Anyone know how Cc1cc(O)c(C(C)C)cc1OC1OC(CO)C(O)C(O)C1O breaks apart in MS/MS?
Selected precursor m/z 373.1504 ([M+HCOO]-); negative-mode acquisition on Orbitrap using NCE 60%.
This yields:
strong (>30%): 44.9978 [CHO2-] 149.0607 [C9H9O2-] 164.0840 [C10H12O2-]
medium (5-30%): 165.0919 [C10H13O2-]
weak (<5%): 122.0372 [C7H6O2-]
